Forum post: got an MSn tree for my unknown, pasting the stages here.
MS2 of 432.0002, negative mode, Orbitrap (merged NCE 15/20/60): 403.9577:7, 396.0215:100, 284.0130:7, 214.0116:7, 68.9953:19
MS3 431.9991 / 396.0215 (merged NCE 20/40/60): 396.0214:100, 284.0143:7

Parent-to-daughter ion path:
C16H10Cl2F6NO2-, minus ClH gives C16H9ClF6NO2-
Question: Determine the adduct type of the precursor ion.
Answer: [M+Cl]-
Question: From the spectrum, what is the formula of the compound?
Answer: C16H10ClF6NO2
Question: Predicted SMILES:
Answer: O=C(Nc1ccc(C(O)(C(F)(F)F)C(F)(F)F)cc1)c1ccccc1Cl
